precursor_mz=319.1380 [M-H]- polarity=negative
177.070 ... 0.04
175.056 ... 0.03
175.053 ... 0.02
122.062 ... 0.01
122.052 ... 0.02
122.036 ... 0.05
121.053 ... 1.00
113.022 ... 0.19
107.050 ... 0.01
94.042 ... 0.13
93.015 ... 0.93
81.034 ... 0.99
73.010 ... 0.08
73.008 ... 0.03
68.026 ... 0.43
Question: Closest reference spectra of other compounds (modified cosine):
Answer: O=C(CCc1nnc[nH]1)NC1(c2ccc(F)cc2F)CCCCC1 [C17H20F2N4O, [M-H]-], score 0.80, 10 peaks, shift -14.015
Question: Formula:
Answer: C16H18F2N4O
Question: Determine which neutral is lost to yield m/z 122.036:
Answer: C11H13F2N
Question: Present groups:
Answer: amide; benzene ring; aryl fluoride
Question: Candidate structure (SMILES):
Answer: O=C(CCc1nnc[nH]1)NC1(c2ccc(F)cc2F)CCCC1
Question: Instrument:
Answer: Bruker timsTOF Pro 2
Question: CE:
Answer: 60 eV
Question: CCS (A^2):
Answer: 171.1
